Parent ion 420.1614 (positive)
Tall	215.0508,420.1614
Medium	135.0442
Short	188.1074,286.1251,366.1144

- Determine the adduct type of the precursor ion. [M+H]+
- State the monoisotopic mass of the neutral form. 419.1533
- State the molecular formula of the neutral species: C25H22FNO4
- Ion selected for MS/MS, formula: C25H23FNO4+
- How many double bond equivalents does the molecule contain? 15
- Moieties: carboxylic acid; amide; benzene ring; aryl fluoride
- Give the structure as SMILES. O=C(O)c1ccc(CN(CC2CC2)C(=O)c2ccc(Oc3ccccc3F)cc2)cc1
- Instrument: Orbitrap ID-X
- CE: 20% (normalized)
